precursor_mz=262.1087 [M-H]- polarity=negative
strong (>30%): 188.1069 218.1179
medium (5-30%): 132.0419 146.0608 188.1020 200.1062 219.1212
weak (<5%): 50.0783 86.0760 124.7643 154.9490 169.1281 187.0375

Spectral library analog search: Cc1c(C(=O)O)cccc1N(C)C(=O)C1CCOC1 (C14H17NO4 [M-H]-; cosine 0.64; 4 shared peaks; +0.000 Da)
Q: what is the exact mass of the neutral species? 263.1158
Candidate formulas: C14H17NO4 (+0.8 ppm), C7H14F5N5 (-3.6 ppm), C15H13N5 (-4.3 ppm), C12H22FNS2 (-6.8 ppm), C12H14FN5O (-8.6 ppm); 14 CHNOPSFCl formulas within 10 ppm
Which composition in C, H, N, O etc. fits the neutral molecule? C14H17NO4
Double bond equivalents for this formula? 7
Output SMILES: O=C(CC1CCCO1)NC(C(=O)O)c1ccccc1
Name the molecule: 2-[2-(oxolan-2-yl)acetamido]-2-phenylacetic acid
Which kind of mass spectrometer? Bruker timsTOF Pro 2
Collision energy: stepped 20/40/60 eV
CCS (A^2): 246.3
